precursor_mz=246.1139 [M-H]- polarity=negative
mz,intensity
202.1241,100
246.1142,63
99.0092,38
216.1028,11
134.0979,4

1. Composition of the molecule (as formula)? C14H17NO3
2. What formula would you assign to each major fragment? 216.1028 C13H14NO2-; 202.1241 C13H16NO-; 134.0979 C9H12N-; 99.0092 C4H3O3-
3. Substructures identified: carboxylic acid, lactam, benzene ring
4. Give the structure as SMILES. CC(C)c1ccc(N2CC(C(=O)O)CC2=O)cc1
5. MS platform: Bruker timsTOF Pro 2
6. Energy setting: 20 eV
7. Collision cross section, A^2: 169.1
